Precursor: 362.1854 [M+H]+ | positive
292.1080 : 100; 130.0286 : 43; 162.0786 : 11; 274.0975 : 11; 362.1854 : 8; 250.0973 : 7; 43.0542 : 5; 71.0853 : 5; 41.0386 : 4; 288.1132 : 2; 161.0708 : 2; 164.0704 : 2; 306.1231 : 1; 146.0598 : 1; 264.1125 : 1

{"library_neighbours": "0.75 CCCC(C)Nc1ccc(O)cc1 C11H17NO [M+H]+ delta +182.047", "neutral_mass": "361.1790", "formula": "C22H23N3O2", "smiles": "CC(C)CCN1C(=O)CCc2cc(NC(=O)c3ccc(C#N)cc3)ccc21", "instrument": "Orbitrap ID-X", "collision_energy": "NCE 45%"}
